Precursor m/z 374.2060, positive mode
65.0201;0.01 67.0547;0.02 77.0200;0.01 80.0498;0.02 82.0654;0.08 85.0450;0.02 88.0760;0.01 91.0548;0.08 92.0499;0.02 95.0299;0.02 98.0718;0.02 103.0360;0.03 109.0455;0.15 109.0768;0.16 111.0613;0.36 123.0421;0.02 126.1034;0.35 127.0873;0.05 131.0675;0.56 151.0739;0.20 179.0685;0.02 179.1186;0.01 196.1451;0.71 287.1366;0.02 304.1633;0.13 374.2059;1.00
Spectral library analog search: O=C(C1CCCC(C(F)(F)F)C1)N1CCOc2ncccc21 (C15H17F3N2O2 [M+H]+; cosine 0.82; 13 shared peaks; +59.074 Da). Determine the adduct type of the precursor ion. [M+H]+. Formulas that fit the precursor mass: C19H30F2NO2P (+1.3 ppm), C18H26F3N3O2 (+2.7 ppm), C16H23N9O2 (+3.4 ppm), C13H27N9O2S (-5.7 ppm), C18H32NO5P (-8.3 ppm); 54 CHNOPSFCl formulas within 10 ppm. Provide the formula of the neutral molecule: C18H26F3N3O2. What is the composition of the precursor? C18H27F3N3O2+. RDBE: 6. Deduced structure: CC(C)c1nc(C2CCN(C(=O)C3CCCCC3C(F)(F)F)CC2)no1. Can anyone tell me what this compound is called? rac-4-[5-(propan-2-yl)-1,2,4-oxadiazol-3-yl]-1-[(1R,2R)-2-(trifluoromethyl)cyclohexanecarbonyl]piperidine. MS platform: Bruker timsTOF Pro 2. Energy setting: 20/40/60 eV combined. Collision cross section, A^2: 185.9.
